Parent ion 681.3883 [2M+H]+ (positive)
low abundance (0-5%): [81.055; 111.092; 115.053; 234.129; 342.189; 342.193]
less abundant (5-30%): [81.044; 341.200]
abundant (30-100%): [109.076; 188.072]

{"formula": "C19H24N4O2", "smiles": "C(c1cnn(CC)c1)N(CC)C(=O)c1ccc2c(c1)C(C)(C)C(=O)N2", "instrument": "Bruker timsTOF Pro 2", "collision_energy": "60 eV", "ccs": "264.8"}
